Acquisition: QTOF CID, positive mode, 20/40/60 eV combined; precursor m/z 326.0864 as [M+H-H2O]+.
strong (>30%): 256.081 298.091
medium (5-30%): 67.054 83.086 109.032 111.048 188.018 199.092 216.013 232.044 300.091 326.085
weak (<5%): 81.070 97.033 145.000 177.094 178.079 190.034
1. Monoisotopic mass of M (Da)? 343.0890
2. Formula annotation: C15H18FNO5S
3. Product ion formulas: 298.091 C14H17FNO3S+, 256.081 C12H15FNO2S+, 188.018 C7H7FNO2S+
4. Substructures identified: carboxylic acid, amide, sulfone, benzene ring, aryl fluoride
5. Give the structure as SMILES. CS(=O)(=O)c1ccc(F)c(NC(=O)CC2(C(=O)O)CCCC2)c1
6. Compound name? 1-{[(2-fluoro-5-methanesulfonylphenyl)carbamoyl]methyl}cyclopentane-1-carboxylic acid
